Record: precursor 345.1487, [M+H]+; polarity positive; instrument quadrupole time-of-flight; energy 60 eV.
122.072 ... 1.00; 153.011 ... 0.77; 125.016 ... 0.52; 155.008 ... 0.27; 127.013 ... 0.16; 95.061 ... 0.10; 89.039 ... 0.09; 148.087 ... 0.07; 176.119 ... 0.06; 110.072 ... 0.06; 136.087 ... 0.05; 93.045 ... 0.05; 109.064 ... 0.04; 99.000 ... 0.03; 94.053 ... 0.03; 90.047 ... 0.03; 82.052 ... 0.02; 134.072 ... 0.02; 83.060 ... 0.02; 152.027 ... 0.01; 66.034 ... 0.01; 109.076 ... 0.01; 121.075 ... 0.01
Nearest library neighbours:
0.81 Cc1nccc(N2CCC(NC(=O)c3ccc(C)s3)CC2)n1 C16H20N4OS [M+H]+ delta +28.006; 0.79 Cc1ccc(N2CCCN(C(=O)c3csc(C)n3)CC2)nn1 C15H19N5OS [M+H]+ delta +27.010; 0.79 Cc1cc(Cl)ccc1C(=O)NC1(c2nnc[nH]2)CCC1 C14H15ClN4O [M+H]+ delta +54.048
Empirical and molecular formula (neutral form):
C18H21ClN4O
Structure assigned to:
2-chloro-3-methyl-N-[1-(6-methylpyrimidin-4-yl)piperidin-4-yl]benzamide
Compound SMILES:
Cc1cc(N2CCC(NC(=O)c3cccc(C)c3Cl)CC2)ncn1
